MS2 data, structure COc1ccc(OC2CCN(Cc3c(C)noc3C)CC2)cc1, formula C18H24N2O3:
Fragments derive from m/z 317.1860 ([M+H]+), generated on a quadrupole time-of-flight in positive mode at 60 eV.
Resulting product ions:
68.0496 100 C4H6N+
82.0652 3 C5H8N+
84.0807 8 C5H10N+
110.0608 12 C6H8NO+
